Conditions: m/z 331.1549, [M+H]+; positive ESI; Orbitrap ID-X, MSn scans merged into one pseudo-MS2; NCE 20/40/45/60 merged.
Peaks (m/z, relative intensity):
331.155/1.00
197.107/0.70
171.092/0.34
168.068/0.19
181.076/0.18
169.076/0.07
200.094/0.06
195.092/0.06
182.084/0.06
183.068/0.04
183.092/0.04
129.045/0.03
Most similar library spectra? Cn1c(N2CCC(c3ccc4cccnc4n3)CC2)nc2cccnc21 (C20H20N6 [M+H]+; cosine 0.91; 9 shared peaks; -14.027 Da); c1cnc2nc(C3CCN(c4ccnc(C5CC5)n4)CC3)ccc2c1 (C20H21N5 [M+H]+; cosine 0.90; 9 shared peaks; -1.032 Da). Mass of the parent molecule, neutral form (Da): 330.1481. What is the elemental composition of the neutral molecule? C20H18N4O. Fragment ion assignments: 200.094 C12H12N2O+, 197.107 C13H13N2+, 195.092 C13H11N2+, 182.084 C12H10N2+, 181.076 C12H9N2+, 171.092 C11H11N2+, 169.076 C11H9N2+, 168.068 C11H8N2+. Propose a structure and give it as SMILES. c1cnc2nc(C3CCN(c4nccc5occc45)CC3)ccc2c1. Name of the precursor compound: 2-(1-{furo[3,2-c]pyridin-4-yl}piperidin-4-yl)-1,8-naphthyridine.
